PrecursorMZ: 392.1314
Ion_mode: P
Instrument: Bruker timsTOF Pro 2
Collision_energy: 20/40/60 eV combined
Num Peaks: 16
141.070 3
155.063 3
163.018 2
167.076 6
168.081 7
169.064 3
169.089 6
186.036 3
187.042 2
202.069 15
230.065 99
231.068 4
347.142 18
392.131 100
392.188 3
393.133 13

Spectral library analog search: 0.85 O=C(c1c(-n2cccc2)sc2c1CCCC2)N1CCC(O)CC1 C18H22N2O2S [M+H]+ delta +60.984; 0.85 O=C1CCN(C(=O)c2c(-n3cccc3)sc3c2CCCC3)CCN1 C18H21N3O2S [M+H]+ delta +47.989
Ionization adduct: [M+Na]+
Anyone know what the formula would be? C16H18F3N5O2
Canonical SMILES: O=C(Cn1nnn(-c2ccccc2)c1=O)NC1CCC(C(F)(F)F)CC1
Which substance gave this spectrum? 2-(5-oxo-4-phenyl-4,5-dihydro-1H-1,2,3,4-tetrazol-1-yl)-N-[4-(trifluoromethyl)cyclohexyl]acetamide
